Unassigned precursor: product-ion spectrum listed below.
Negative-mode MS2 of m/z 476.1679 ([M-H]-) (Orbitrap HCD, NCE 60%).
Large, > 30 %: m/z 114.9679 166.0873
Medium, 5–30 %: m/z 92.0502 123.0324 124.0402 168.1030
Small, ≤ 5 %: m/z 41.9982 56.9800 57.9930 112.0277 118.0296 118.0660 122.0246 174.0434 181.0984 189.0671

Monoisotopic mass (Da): 477.1756. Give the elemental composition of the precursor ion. C23H30N3O4S2-. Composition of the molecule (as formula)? C23H31N3O4S2. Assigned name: batimastat. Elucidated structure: CNC(=O)C(Cc1ccccc1)NC(=O)C(CC(C)C)C(CSc1cccs1)C(=O)NO.
